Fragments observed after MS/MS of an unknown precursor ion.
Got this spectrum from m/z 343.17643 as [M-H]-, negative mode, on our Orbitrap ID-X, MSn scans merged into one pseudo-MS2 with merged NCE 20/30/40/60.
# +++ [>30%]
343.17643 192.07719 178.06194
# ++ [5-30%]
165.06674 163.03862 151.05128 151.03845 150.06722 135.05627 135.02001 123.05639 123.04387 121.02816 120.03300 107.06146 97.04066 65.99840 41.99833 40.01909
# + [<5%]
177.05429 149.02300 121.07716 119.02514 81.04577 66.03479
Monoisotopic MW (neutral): 344.1848. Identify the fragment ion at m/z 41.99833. CNO-. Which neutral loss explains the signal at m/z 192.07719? C9H13NO. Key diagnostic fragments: 41.99833 = cyanate. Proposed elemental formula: C18H24N4O3. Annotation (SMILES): C1CC=C(CCNC(=O)Cn2c(C)nc3onc(CC)c3c2=O)CC1.
